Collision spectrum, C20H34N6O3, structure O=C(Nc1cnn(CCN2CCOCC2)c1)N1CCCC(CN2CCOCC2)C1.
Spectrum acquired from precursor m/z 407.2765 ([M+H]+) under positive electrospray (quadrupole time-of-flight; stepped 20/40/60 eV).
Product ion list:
**Medium, 5-30%** 211.1452, 185.1659, 100.0764
**Large, >30%** 407.2776, 223.1200, 114.0925
CCS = 199.9
